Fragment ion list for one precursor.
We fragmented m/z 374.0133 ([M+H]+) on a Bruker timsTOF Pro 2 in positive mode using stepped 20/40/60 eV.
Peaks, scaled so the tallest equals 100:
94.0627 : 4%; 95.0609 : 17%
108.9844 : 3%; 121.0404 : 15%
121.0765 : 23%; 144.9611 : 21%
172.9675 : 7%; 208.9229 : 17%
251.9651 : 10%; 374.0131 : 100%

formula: C14H13Cl2N3O3S
smiles: CC(NS(=O)(=O)c1ccc(Cl)c(Cl)c1)C(=O)Nc1cccnc1
